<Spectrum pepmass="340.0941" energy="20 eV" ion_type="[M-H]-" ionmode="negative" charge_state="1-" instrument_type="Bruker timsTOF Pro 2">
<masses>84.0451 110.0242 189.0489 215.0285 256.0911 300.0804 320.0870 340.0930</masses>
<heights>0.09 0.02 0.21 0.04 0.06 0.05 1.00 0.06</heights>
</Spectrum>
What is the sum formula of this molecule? C15H17F2N3O2S. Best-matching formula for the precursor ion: C15H16F2N3O2S-. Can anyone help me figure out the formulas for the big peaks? 320.0870 C15H15FN3O2S-; 300.0804 C15H14N3O2S-; 256.0911 C14H14N3S-; 215.0285 C11H7N2OS-; 189.0489 C10H9N2S-; 84.0451 C4H6NO-. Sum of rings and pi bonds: 8. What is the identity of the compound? 3-(2,2-difluoroethyl)-3-(2-hydroxyethyl)-1-[2-(5-methylthiophen-2-yl)pyridin-3-yl]urea. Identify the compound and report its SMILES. c1(NC(=O)N(CCO)CC(F)F)cccnc1-c1ccc(C)s1.
